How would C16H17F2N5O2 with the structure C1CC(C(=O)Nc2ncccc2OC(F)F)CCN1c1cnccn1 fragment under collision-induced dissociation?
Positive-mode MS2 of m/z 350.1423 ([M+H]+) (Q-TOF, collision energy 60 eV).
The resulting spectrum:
30-100%: [108.0558, 134.0716]
5-30%: [79.0290, 81.0447, 93.0447, 107.0604, 162.1028, 172.0871]
Ion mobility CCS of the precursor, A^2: 171.6
